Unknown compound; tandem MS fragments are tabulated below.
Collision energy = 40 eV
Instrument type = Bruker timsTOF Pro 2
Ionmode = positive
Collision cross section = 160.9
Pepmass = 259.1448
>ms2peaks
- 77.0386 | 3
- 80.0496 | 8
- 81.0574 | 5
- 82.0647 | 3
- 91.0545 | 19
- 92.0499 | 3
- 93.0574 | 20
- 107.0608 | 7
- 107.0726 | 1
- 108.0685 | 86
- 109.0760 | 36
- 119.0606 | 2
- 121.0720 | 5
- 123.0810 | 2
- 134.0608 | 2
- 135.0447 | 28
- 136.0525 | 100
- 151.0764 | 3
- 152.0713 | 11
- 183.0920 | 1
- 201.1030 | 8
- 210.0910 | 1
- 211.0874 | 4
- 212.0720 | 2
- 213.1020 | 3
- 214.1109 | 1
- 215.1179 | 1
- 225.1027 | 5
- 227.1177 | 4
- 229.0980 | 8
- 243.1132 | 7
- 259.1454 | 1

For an [M+H]+ ion, the uncharged species has mass 259.1448 - 1.0073 = 258.1375 Da.
13 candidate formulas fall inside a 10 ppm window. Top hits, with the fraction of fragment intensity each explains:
C8H18N8S 0.0 ppm, 89%
C6H20FN6O2P +2.3 ppm, 82%
C15H18N2O2 +2.7 ppm, 94%
In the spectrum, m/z 227.1177 is attributed to C14H15N2O+ from C15H18N2O2, which C8H18N8S cannot reproduce.
Scoring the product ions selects C15H18N2O2 (mass error +2.7 ppm, RDBE 8).
Reading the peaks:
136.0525 C8H8O2+, loss of C7H11N2
135.0447 C8H7O2+, loss of C7H12N2
109.0760 C6H9N2+, loss of C9H10O2
108.0685 C6H8N2+, loss of C9H11O2
93.0574 C6H7N+, loss of C9H12NO2
Interpreted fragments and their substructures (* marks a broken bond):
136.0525 *c1cccc(OC)c1OC
135.0447 *c1cccc(OC)c1OC
109.0760 *Nc1cccnc1C
108.0685 *Nc1cccnc1C
Answer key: N-[(2,3-dimethoxyphenyl)methyl]-2-methylpyridin-3-amine (C15H18N2O2); SMILES COc1cccc(CNc2cccnc2C)c1OC
